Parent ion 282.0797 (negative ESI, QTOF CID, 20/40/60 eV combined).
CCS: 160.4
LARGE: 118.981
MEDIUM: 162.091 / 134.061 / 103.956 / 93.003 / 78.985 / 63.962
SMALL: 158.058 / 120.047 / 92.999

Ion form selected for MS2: [M-H]-
What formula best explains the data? C13H17NO4S
Q: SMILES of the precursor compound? C(=O)(CS(C)(=O)=O)N1CCC(C)c2cccc(O)c21
